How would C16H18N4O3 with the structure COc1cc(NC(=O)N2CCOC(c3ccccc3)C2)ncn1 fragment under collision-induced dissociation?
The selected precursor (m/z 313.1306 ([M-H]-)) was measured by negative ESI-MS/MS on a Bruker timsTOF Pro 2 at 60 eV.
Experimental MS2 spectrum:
Ion m/z	INTENSITY [%]	Ion
108.0193	10	C4H2N3O-
109.0281	100
116.0501	4	C8H6N-
122.0374	2	C5H4N3O-
124.0511	11	C5H6N3O-
132.0803	3	C9H10N-
144.0454	2	C9H6NO-
